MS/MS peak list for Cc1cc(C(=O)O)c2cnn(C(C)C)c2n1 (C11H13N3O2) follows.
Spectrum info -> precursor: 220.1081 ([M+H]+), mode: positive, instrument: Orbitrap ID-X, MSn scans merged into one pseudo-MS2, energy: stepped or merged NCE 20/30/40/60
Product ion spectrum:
178.0611:100 94.0651:35 122.0599:30 220.1080:25 67.0541:11 53.0385:8 42.0338:4 91.0289:4
